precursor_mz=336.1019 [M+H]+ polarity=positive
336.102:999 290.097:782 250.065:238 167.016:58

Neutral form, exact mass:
335.0940
Which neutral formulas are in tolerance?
C8H14F5N7S (-1.6 ppm), C15H17N3O4S (+1.9 ppm), C11H16F2N5O3P (-3.8 ppm); 76 CHNOPSFCl formulas within 10 ppm
Which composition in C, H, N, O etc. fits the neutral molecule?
C15H17N3O4S
Major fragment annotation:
290.097 C14H16N3O2S+, 250.065 C11H12N3O2S+, 167.016 C8H7O2S+
Structural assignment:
CC(C)(C(=O)O)n1cc(NC(=O)c2cc3c(s2)CCOC3)cn1
MS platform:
Bruker timsTOF Pro 2
CE:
20 eV
CCS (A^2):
186.5
